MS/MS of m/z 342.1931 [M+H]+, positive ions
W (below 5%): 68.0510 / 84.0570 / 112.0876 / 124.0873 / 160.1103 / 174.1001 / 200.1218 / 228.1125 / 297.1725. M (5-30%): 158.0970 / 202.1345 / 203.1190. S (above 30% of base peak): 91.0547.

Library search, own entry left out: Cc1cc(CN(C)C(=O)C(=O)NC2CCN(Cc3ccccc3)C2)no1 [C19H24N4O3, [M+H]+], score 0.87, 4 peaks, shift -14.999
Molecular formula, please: C18H23N5O2
Compound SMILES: CCn1nccc1NC(=O)C1CCC(C(N)=O)N1Cc1ccccc1
MS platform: Bruker timsTOF Pro 2
Collision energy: 40 eV
CCS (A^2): 178.3
